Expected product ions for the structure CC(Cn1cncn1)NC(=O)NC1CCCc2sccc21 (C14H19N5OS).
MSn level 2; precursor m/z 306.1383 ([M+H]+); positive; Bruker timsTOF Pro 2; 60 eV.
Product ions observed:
mass/charge = 77.039,78.047,91.055,93.070,97.011,101.071,103.055,109.011,122.019,135.027,137.042
Rel. Int. = 8,2,16,8,65,26,33,5,8,19,100
